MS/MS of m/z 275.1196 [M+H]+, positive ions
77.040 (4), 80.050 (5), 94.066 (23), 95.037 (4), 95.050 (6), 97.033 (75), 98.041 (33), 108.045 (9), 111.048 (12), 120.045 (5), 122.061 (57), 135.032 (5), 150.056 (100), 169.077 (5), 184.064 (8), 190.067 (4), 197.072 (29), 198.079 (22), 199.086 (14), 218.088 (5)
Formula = C15H15FN2O2
Smiles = c1cc(C(=O)N(C)c2ccccc2OCC)c(F)cn1
Name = N-(2-ethoxyphenyl)-3-fluoro-N-methylpyridine-4-carboxamide
Instrument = Bruker timsTOF Pro 2
Collision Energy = 40 eV
Ccs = 161.1
